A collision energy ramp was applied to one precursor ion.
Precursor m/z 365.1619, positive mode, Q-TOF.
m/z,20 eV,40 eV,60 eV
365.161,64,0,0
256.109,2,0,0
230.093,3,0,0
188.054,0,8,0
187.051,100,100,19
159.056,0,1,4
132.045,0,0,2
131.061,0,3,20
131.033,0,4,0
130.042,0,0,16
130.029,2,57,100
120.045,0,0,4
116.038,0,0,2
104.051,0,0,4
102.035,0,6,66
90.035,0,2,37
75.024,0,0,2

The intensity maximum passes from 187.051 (C10H7N2O2+) at low energy to 130.029 (C8H4NO+) at high energy.
adduct	[M+H]+
formula	C20H20N4O3
smiles	o1nc(C)nc1-c1ccccc1C(=O)N1CCN(c2ccccc2O)CC1
